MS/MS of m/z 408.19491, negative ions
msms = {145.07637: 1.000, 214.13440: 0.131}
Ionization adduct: [M-H]-
Possible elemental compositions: C13H25F6N7O (-0.7 ppm), C14H32N7O3PS (-0.8 ppm), C21H24FN7O (-1.1 ppm), C16H27N9O2S (+3.3 ppm), C15H29ClFN7O3 (+4.3 ppm); 46 CHNOPSFCl formulas within 5 ppm
Elemental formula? C21H24FN7O
Any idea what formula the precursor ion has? C21H23FN7O-
Identify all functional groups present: urea, benzene ring, piperazine, aryl fluoride
SMILES: c1ccc(CC)cc1-n1nnnc1N1CCN(C(=O)Nc2ccc(C)c(F)c2)CC1
Identify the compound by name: 4-[1-(3-ETHYLPHENYL)-1H-1,2,3,4-TETRAZOL-5-YL]-N-(3-FLUORO-4-METHYLPHENYL)PIPERAZINE-1-CARBOXAMIDE
Instrument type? Orbitrap ID-X
CE: NCE 20
